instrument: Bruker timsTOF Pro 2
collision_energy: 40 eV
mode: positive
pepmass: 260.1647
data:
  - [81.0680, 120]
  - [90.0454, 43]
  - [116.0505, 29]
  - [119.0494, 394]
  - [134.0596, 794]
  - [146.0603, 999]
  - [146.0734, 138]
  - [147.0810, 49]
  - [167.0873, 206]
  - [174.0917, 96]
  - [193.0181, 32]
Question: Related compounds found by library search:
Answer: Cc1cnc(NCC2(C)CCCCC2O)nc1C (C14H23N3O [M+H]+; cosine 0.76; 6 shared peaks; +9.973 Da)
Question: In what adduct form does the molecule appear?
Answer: [M+H-CH3OH]+
Question: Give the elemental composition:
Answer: C17H25NO3
Question: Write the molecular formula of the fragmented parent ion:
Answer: C16H22NO2+
Question: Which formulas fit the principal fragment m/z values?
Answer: 174.0917 C11H12NO+, 146.0734 C10H10O+, 146.0603 C9H8NO+, 134.0596 C8H8NO+, 119.0494 C8H7O+
Question: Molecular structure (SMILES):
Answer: COCc1ccccc1C(=O)NCC1(C)CCCCC1O
